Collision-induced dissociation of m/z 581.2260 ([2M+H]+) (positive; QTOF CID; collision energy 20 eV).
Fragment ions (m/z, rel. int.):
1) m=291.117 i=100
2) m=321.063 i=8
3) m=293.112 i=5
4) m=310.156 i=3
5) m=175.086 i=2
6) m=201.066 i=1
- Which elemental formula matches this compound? C15H18N2O2S
- Degrees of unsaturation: 8
- Deduced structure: CSC(C)CC(=O)NCc1cc(=O)[nH]c2ccccc12
